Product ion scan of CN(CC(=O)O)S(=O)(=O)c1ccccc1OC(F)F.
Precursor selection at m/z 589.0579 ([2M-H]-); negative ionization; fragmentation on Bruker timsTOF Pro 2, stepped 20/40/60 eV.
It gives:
294.025;100 = C10H10F2NO5S-, 143.031;11 = C7H5F2O-, 86.024;6 = C3H4NO2-, 156.995;3
Collision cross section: 213.8
